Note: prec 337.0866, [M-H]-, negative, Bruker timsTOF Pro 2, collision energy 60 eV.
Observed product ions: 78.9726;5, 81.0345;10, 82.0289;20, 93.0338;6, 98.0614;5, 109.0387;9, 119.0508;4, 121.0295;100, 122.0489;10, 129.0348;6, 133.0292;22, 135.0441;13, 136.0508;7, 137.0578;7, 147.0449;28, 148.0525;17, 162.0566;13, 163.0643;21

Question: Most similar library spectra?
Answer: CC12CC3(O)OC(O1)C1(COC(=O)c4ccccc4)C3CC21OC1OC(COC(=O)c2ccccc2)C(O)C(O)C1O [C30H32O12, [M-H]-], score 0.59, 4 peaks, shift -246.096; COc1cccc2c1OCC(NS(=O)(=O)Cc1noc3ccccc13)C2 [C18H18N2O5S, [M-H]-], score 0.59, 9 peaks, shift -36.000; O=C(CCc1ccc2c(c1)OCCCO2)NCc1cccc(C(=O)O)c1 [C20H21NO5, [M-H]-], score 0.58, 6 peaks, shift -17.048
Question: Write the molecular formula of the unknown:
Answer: C15H18N2O5S
Question: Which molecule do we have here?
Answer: N-(8-methoxy-3,4-dihydro-2H-1-benzopyran-3-yl)-1-(4-methyl-1,2-oxazol-3-yl)methanesulfonamide
Question: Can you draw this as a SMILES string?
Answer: COc1cccc2c1OCC(NS(=O)(=O)Cc1nocc1C)C2
